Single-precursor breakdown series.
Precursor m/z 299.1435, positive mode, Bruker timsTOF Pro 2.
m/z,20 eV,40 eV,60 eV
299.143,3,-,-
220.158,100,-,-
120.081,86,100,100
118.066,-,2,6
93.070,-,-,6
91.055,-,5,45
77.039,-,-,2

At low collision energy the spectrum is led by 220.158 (C13H20N2O+); at high energy, 120.081 (C8H10N+) takes over.
What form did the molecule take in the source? [M+H]+. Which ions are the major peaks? 220.158 C13H20N2O+, 120.081 C8H10N+, 91.055 C7H7+. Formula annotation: C14H22N2O3S. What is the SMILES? CCN(CC)C(=O)CN(c1ccccc1C)S(C)(=O)=O.
